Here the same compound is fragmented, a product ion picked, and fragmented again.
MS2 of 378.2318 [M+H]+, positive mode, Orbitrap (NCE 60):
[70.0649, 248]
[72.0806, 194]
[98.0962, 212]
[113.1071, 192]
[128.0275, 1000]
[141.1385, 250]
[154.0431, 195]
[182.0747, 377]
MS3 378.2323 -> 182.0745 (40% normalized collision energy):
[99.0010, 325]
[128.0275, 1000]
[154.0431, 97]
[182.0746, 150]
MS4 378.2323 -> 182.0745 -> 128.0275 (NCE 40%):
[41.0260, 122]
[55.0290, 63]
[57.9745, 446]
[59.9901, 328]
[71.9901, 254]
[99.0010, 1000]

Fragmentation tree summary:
C19H32N5OS+ -(C11H20N2O)-> C8H12N3S+ -(C4H6)-> C4H6N3S+
1. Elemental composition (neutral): C19H31N5OS
2. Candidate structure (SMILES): Cc1nnc(N2CCC(OCC#CCN3CCN(C(C)C)CC3)CC2)s1
